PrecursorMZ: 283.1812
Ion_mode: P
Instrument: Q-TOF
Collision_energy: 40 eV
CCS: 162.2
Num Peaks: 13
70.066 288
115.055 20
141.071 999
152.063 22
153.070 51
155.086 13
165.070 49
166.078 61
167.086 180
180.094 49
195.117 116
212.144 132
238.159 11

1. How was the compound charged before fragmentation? [M+H]+
2. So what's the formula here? C18H22N2O
3. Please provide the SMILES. CC(N)C(=O)N1CCCC1Cc1ccc2ccccc2c1
